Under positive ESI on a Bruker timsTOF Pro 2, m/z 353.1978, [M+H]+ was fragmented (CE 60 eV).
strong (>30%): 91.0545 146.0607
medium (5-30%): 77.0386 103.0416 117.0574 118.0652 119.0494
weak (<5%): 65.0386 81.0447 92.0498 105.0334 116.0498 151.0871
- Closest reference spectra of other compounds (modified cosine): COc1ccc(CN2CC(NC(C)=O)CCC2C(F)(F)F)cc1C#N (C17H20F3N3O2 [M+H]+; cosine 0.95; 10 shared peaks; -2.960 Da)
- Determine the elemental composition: C20H24N4O2
- Putative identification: 5-({[(2R,3S)-2-[1-(cyclopropylmethyl)-1H-pyrazol-4-yl]oxolan-3-yl]amino}methyl)-2-methoxybenzonitrile
- Proposed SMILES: COc1ccc(CNC2CCOC2c2cnn(CC3CC3)c2)cc1C#N
